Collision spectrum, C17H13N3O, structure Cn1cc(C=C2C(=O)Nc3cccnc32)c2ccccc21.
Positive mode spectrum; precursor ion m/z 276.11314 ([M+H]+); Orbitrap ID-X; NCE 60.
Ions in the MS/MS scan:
147.05531 100 C8H7N2O+
130.06511 40 C9H8N+
260.08269 16 C16H10N3O+
143.07301 9 C10H9N+
119.06034 8 C7H7N2+
233.09573 7
131.06036 6
104.04937 5 C7H6N+
217.07674 4 C15H9N2+
261.09058 3 C16H11N3O+
117.05724 3 C8H7N+
232.08796 3 C15H10N3+
91.05410 2
